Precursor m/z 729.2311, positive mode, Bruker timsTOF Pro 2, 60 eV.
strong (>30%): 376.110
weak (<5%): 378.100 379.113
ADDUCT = [2M+Na]+
NEUTRAL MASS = 353.1198
FORMULA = C19H19N3O2S
